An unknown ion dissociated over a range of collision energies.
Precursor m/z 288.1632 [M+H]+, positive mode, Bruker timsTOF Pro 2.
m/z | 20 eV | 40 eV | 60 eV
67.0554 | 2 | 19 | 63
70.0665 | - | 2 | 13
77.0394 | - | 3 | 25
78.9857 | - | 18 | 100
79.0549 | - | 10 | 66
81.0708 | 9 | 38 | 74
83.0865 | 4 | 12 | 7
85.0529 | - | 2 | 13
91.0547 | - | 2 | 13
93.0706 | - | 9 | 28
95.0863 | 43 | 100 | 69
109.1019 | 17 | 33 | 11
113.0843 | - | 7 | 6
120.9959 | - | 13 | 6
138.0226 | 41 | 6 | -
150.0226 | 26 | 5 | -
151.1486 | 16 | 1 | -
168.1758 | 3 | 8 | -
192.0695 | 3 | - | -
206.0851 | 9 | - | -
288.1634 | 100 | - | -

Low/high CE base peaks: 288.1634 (C14H26NO3S+) / 78.9857 (CH3O2S+).
FORMULA	C14H25NO3S
SMILES	CS(=O)(=O)CC(=O)N1CCCC1CC1CCCCC1
